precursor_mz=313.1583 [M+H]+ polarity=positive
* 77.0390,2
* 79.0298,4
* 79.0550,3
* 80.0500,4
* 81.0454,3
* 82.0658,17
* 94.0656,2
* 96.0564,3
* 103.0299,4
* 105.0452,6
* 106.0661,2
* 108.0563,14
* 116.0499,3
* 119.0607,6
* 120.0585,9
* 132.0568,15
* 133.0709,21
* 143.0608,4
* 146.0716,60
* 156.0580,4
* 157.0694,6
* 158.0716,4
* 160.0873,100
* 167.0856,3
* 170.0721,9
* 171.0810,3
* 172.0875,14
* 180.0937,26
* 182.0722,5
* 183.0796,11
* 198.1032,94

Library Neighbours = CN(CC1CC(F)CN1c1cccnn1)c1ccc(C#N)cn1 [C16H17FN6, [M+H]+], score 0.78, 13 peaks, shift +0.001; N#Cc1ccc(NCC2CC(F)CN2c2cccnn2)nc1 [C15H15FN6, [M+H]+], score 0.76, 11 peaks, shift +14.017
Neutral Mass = 312.1499
Candidate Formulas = C15H22ClFN4 (-2.2 ppm), C16H17FN6 (+3.7 ppm), C13H29O4PS (-4.5 ppm), C13H23F3N2OS (+8.7 ppm); 36 CHNOPSFCl formulas within 10 ppm
Formula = C16H17FN6
Fragments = 198.1032 C12H12N3+; 160.0873 C9H10N3+; 146.0716 C8H8N3+
Smiles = CN(CC1CC(F)CN1c1ccncn1)c1ccc(C#N)cn1
Instrument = Bruker timsTOF Pro 2
Collision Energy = 40 eV
